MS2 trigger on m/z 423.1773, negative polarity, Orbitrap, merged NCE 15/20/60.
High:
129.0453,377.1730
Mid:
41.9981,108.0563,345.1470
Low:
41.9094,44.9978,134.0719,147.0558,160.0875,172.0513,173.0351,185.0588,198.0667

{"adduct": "[M+HCOO]-", "neutral_mass": "378.1804", "formula": "C20H22N6O2", "diagnostic_ions": "41.9981 = cyanate", "smiles": "COC1CC(CNC(=O)c2cnc3cnccc3c2)N(c2cc(C)ncn2)C1", "name": "N-{[(2S,4S)-4-methoxy-1-(6-methylpyrimidin-4-yl)pyrrolidin-2-yl]methyl}-1,7-naphthyridine-3-carboxamide"}
